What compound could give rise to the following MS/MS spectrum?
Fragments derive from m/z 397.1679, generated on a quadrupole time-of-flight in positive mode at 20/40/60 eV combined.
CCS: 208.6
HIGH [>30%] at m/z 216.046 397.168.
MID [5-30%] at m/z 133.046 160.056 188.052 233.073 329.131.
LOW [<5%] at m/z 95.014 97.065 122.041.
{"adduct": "[M+H]+", "formula": "C21H21FN4O3", "smiles": "O=C(NC1CC(Cn2ccnc2)CC1O)c1ccc(Oc2ccc(F)cc2)nc1"}
